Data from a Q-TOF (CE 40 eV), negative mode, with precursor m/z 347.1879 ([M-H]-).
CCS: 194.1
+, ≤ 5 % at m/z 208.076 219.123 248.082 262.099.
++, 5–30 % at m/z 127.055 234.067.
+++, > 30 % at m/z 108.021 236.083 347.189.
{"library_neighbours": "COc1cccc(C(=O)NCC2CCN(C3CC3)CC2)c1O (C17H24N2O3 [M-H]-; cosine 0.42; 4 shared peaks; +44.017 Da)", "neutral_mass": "348.1950", "candidate_formulas": "C13H26ClFN8 (-0.4 ppm), C21H24N4O (+0.5 ppm), C11H22F2N10O (+1.6 ppm); 35 CHNOPSFCl formulas within 10 ppm", "formula": "C21H24N4O", "name": "N-[1-(1-ethylpiperidin-4-yl)-1H-pyrazol-5-yl]naphthalene-2-carboxamide", "smiles": "C1CN(CC)CCC1n1nccc1NC(=O)c1ccc2ccccc2c1"}
